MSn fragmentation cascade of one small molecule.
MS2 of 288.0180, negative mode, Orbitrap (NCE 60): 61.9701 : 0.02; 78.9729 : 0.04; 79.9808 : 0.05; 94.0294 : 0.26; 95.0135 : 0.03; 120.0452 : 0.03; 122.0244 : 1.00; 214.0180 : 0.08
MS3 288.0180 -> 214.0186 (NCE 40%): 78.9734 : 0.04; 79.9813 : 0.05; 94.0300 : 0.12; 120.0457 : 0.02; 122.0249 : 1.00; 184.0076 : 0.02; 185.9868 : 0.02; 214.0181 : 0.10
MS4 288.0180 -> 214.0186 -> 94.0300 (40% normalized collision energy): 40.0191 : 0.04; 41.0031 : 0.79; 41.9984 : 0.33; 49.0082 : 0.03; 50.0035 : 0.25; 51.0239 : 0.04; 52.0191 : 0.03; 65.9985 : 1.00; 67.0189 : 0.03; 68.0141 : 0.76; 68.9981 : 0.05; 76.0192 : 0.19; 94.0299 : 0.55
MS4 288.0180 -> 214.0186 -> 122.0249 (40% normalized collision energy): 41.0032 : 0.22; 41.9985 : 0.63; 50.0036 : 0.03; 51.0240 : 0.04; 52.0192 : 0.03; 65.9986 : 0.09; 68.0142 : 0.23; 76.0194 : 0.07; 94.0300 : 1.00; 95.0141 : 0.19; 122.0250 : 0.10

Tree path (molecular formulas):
C10H10NO7S- -(C2H2O3)-> C8H8NO4S-
Q: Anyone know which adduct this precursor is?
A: [M-H]-
Q: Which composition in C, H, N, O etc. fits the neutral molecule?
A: C10H11NO7S
Q: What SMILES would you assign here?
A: O=C(O)CONS(=O)(=O)c1ccc2c(c1)OCCO2
